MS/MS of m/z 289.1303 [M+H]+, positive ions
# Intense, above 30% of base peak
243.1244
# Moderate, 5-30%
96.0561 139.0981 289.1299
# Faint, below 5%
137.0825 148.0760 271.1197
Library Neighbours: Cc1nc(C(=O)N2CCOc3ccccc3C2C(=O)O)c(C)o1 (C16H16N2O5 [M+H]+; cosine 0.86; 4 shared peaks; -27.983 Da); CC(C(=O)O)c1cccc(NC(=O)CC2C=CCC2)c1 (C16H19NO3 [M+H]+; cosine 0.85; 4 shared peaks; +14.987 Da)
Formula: C14H16N4O3
Neutral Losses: CH2O2 (formic acid (or H2O + CO)) to 243.1244
Smiles: C1(C(=O)O)c2ccccc2OCCN1Cc1cnn(C)n1
Instrument: Bruker timsTOF Pro 2
Collision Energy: 20 eV
Ccs: 163.0
